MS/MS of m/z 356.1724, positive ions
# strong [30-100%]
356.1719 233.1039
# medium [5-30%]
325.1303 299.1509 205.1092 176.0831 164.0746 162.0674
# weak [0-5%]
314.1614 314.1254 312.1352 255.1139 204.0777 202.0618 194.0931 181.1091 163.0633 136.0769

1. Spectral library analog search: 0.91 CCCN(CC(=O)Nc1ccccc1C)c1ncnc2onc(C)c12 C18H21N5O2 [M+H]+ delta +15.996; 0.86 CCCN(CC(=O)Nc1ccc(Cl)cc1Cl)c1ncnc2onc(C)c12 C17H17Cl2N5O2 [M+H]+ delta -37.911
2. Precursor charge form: [M+H]+
3. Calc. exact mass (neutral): 355.1644
4. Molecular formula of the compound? C18H21N5O3
5. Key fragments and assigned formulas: 325.1303 C17H17N4O3+; 233.1039 C11H13N4O2+; 205.1092 C10H13N4O+; 176.0831 C9H10N3O+; 162.0674 C8H8N3O+
6. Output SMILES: c1(C)noc2ncnc(N(CCC)CC(=O)Nc3ccccc3OC)c12
7. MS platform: Bruker timsTOF Pro 2
8. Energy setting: 20 eV
9. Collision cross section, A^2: 189.3
